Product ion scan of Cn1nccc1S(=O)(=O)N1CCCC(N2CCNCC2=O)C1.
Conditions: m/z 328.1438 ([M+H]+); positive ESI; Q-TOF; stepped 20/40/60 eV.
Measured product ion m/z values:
strong (>30%): 328.1455 [C13H22N5O3S+] 300.1501 [C12H22N5O2S+] 145.0074 [C4H5N2O2S+]
medium (5-30%): 228.0812 [C9H14N3O2S+] 174.0340 97.0402 [C4H5N2O+]
weak (<5%): 271.1234 [C11H19N4O2S+] 154.1346 [C8H16N3+] 111.0924 [C6H11N2+] 82.0661 [C5H8N+]
Collision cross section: 169.8
